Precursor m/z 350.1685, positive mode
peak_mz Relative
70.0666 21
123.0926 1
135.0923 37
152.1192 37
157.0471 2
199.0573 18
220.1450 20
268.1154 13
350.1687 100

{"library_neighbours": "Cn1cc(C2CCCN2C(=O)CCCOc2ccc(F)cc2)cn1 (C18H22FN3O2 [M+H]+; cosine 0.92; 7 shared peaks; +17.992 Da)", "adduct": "[M+H]+", "candidate_formulas": "C13H27N5O2S2 (+1.7 ppm), C18H21F2N3O2 (+3.0 ppm), C13H27F3NO4P (-5.0 ppm), C16H20F5N3 (+10.0 ppm); 52 CHNOPSFCl formulas within 10 ppm", "formula": "C18H21F2N3O2", "precursor_ion": "C18H22F2N3O2+", "diagnostic_ions": "70.0666 = pyrrolinium (proline/pyrrolidine immonium)", "groups": "amide, benzene ring, pyrrolidine, pyrazole, aryl fluoride", "smiles": "Cn1cc(C2CCCN2C(=O)CCCOc2ccc(F)cc2F)cn1", "instrument": "Bruker timsTOF Pro 2", "collision_energy": "20 eV", "ccs": "183.0"}
